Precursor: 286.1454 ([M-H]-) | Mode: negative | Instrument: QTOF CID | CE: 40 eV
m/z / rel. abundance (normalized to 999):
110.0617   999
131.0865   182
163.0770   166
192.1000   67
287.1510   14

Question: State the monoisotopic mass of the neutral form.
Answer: 287.1521
Question: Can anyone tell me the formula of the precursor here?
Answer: C17H20NO3-
Question: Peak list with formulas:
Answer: 163.0770 C10H11O2-; 131.0865 C10H11-; 110.0617 C6H8NO-
Question: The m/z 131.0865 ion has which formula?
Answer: C10H11-
Question: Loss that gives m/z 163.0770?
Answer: C7H9NO
Question: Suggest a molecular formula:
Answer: C17H21NO3
Question: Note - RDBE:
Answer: 8
Question: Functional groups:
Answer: carboxylic acid; amide; benzene ring
Question: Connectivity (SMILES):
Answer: Cc1ccccc1CC(CNC(=O)C1CC=CC1)C(=O)O
